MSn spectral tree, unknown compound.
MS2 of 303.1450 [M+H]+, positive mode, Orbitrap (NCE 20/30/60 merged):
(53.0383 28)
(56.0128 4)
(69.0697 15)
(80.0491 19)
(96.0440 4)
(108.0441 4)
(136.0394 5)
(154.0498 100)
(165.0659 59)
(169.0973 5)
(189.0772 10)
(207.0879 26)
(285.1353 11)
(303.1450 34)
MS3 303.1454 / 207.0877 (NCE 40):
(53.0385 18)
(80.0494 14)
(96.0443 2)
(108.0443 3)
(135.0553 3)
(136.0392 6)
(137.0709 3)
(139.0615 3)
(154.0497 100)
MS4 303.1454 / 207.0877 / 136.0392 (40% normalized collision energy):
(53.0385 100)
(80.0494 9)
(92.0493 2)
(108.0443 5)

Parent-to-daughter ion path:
C15H19N4O3+, minus C6H8O gives C9H11N4O2+, minus C2H5N3 gives C7H6NO2+
FORMULA	C15H18N4O3
SMILES	O=C(NCc1noc(C2CCCC2)n1)c1coc(C2CC2)n1
NAME	N-[(5-cyclopentyl-1,2,4-oxadiazol-3-yl)methyl]-2-cyclopropyl-1,3-oxazole-4-carboxamide
